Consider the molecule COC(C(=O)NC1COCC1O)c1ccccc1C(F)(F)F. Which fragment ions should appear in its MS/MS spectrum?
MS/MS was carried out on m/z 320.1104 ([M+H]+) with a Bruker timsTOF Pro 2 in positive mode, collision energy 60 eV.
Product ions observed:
BIG PEAKS (30-100%): 109.0454, 127.0360, 134.0409, 155.0315, 159.0423 [C8H6F3+] | MID-SIZE PEAKS (5-30%): 133.0459, 154.0472, 166.0473
CCS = 162.3
